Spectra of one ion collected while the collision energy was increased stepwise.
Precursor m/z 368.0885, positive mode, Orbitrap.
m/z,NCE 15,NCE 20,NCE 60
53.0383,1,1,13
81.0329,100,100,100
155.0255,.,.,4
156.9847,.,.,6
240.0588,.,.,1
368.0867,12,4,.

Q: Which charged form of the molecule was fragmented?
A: [M+H]+
Q: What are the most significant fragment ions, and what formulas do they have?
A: 81.0329 C5H5O+; 53.0383 C4H5+
Q: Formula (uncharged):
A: C18H19ClFNO2S
Q: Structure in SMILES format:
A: O=C(c1c(F)cccc1Cl)N1CCC(CSCc2ccco2)CC1
